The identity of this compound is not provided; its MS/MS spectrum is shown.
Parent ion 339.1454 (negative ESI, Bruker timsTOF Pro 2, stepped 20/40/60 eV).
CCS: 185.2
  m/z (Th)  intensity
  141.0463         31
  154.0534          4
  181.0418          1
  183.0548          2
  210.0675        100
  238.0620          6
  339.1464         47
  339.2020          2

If [M-H]- is correct, the neutral compound is 339.1454 + 1.0073 = 340.1527 Da.
52 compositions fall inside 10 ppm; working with C18H20N4O3 (-2.5 ppm; RDBE 11).
Candidate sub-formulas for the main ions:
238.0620 C13H8N3O2-, loss of C5H11NO
210.0675 C12H8N3O-, loss of C6H11NO2
154.0534 C10H6N2-, loss of C8H13N2O3
141.0463 C9H5N2-, loss of C9H14N2O3
Which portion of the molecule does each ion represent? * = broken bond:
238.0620 *C(=O)CN1Cc2c(cnn2-c2ccccc2)C1=O
210.0675 *CN1Cc2c(cnn2-c2ccccc2)C1=O
154.0534 *Cc1c(*)cnn1-c1ccccc1
141.0463 *c1cnn(-c2ccccc2)c1*
What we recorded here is 5-{2-[3-(methoxymethyl)azetidin-1-yl]-2-oxoethyl}-1-phenyl-1H,4H,5H,6H-pyrrolo[3,4-c]pyrazol-4-one, with formula C18H20N4O3 and SMILES COCC1CN(C(=O)CN2Cc3c(cnn3-c3ccccc3)C2=O)C1.
